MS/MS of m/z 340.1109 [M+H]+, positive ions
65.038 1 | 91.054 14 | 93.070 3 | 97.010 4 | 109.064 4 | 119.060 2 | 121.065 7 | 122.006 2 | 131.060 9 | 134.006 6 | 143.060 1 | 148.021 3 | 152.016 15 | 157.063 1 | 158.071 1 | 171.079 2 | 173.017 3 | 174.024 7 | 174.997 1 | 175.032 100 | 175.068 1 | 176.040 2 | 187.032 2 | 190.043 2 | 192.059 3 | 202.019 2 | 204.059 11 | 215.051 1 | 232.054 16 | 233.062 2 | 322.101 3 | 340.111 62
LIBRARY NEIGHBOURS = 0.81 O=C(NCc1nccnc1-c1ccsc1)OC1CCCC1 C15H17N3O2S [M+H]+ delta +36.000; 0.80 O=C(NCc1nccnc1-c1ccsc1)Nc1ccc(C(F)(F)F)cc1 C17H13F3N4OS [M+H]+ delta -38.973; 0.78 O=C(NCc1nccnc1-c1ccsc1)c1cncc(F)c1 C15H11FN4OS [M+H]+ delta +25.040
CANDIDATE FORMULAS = C15H21ClF3NS (+0.3 ppm), C18H17N3O2S (-1.5 ppm), C13H20F2NO5P (-3.2 ppm), C11H19F5NO3P (+4.0 ppm); 37 CHNOPSFCl formulas within 5 ppm
FORMULA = C18H17N3O2S
SMILES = Cc1ccccc1OCC(=O)NCc1nccnc1-c1ccsc1
INSTRUMENT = Orbitrap ID-X
COLLISION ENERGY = merged NCE 20/30/60
